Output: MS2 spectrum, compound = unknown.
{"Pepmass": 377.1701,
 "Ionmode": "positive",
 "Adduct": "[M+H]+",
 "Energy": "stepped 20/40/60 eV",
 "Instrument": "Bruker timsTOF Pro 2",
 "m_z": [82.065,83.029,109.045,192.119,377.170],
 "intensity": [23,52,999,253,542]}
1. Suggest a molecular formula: C20H25FN2O2S
2. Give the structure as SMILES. CCc1ccc(S(=O)(=O)NC2CCN(Cc3ccccc3F)CC2)cc1
